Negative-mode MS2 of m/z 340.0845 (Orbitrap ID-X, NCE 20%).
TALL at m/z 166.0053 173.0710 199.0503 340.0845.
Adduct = [M-H]-
Candidate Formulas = C15H16FNO7 (+2.0 ppm), C18H16ClN3O2 (-3.9 ppm), C15H19NO6S (-4.5 ppm); 39 CHNOPSFCl formulas within 5 ppm
Formula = C18H16ClN3O2
Smiles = O=C(NCc1ccc(Cl)cc1)NCc1ccc(-c2ccoc2)nc1
